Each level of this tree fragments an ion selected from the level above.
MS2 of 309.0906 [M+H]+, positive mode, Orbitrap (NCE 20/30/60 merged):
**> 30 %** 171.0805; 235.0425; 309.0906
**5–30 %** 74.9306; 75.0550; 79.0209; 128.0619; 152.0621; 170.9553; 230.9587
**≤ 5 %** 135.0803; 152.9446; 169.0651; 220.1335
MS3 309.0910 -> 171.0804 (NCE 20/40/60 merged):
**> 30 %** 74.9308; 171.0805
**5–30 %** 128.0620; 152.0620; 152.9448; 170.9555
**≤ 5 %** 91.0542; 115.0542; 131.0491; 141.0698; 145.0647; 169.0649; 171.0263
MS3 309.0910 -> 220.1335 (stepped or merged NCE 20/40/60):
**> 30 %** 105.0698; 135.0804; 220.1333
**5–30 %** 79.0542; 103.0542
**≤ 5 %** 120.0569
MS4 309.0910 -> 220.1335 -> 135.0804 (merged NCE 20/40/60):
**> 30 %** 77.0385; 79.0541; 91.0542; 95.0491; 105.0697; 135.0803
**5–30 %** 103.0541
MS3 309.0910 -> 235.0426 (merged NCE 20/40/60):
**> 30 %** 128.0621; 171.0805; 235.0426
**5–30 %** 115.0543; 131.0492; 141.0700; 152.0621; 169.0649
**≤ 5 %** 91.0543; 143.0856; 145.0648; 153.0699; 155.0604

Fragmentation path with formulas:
C14H17N2O4S+ -(C2H6N2O3S)-> C12H11O+
C14H17N2O4S+ -(C2H6N2O)-> C12H11O3S+
{"formula": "C14H16N2O4S", "smiles": "CN1C(=O)NC2c3ccccc3OC13CCCS(=O)(=O)C23"}
